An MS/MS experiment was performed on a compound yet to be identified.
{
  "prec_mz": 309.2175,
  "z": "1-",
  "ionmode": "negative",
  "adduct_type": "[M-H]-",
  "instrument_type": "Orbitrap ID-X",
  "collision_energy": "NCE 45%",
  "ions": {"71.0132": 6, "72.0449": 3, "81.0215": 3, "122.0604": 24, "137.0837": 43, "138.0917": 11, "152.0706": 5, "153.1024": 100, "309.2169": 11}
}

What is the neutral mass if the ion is [M-H]-? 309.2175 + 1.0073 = 310.2248 Da.
Tolerance 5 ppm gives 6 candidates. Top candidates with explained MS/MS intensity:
C12H31ClN6O 0.0 ppm, 1%
C11H31N6O2P +0.5 ppm, 4%
C10H27FN8O2 +2.2 ppm, 26%
C17H30N2O3 -2.8 ppm, 100%
C17H33ClF2 +2.9 ppm, 0%
Of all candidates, C17H30N2O3 explains the product ions best (-2.8 ppm, RDBE 4).
Fragment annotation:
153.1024 C8H13N2O-, loss of C9H16O2
152.0706 C8H10NO2-, loss of C9H19NO
138.0917 C8H12NO-, loss of C9H17NO2
137.0837 C8H11NO-, loss of C9H18NO2
122.0604 C7H8NO-, loss of C10H21NO2
Possible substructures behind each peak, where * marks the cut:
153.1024 *NNC1=CC(=O)CC(C)(C)C1
138.0917 *NC1=CC(=O)CC(C)(C)C1
137.0837 *NC1=CC(=O)CC(C)(C)C1
Confirmed: C1C(NNC(=O)CCC(O)CCCCC)=CC(=O)CC1(C)C (C17H30N2O3).
